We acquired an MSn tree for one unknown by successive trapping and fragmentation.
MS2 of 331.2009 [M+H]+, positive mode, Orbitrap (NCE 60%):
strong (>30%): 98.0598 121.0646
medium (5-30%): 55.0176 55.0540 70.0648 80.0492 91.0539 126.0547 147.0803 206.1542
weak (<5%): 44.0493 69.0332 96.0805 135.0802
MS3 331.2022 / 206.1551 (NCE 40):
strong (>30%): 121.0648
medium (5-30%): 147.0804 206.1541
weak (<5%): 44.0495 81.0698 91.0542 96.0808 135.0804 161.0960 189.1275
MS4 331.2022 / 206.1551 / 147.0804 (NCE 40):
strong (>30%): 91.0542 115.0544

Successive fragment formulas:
C19H27N2O3+, minus C6H7NO2 gives C13H20NO+, minus C3H9N gives C10H11O+
formula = C19H26N2O3
smiles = COc1ccc(CC2CCCN(C(=O)C3CCNC(=O)C3)C2)cc1
